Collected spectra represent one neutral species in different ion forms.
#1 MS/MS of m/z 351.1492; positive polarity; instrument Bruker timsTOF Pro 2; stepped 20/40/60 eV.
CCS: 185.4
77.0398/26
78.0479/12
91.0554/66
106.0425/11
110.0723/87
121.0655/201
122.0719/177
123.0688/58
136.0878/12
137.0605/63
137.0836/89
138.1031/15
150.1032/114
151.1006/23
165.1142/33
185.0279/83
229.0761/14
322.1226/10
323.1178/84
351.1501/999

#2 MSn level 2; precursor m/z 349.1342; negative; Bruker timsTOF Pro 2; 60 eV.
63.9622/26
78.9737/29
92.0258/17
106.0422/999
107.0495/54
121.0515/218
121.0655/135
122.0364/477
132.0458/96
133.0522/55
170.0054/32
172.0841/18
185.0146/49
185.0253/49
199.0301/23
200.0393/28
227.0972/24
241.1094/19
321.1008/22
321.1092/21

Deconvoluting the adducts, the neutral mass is 350.1419 from 351.1492 as [M+H]+; 350.1415 from 349.1342 as [M-H]-.
{"formula": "C16H22N4O3S", "fragments": "from the [M+H]+ precursor, 150.1032 C8H12N3+, 137.0836 C6H9N4+, 122.0719 C6H8N3+, 121.0655 C8H9O+, 110.0723 C5H8N3+", "smiles": "COc1ccc(S(=O)(=O)NCc2nnc(C3CCC3)n2C)c(C)c1"}
